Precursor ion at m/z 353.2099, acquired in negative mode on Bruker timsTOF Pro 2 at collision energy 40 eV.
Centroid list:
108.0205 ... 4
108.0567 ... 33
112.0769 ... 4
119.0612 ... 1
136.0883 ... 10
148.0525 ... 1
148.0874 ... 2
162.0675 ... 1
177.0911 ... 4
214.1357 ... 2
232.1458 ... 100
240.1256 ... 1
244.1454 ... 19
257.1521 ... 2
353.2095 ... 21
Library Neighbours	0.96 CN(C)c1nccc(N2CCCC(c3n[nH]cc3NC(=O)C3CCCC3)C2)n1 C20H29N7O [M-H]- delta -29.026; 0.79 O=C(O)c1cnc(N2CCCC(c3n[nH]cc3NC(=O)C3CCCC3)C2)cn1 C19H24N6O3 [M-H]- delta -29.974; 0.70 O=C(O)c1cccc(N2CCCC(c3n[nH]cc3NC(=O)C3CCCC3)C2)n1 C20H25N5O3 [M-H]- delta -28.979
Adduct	[M-H]-
Formula	C19H26N6O
Groups	amide, piperidine, pyrazole
Smiles	c1ncc(N2CCCC(c3n[nH]cc3NC(=O)C3CCCC3)C2)nc1C
